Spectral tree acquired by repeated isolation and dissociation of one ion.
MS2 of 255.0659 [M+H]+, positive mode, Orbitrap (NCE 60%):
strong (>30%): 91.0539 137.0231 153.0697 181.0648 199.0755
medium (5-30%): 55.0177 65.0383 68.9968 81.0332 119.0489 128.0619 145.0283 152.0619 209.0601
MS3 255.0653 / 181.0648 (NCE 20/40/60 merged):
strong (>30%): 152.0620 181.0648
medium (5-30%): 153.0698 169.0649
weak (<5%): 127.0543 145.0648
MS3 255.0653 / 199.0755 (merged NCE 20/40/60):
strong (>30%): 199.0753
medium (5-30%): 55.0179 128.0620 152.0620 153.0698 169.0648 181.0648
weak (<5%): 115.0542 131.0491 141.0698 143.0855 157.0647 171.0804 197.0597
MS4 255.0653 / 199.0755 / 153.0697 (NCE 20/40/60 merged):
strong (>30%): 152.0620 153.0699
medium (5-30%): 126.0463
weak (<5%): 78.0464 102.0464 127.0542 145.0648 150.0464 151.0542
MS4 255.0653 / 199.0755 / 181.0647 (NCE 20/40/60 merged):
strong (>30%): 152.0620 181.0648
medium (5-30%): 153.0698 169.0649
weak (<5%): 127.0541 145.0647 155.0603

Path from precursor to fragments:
C15H11O4+, minus C2H2O3 gives C13H9O+
C15H11O4+, minus C2O2 gives C13H11O2+, minus CH2O2 gives C12H9+
C15H11O4+, minus C2O2 gives C13H11O2+, minus H2O gives C13H9O+
Elemental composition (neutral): C15H10O4. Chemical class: Phenylpropanoids and polyketides > Aurone flavonoids. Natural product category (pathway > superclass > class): Shikimates and Phenylpropanoids > Flavonoids > Aurones. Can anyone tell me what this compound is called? Hispidol. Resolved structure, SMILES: Oc1ccc(C=C2Oc3cc(O)ccc3C2=O)cc1. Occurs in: Retama raetam, Glycine max.
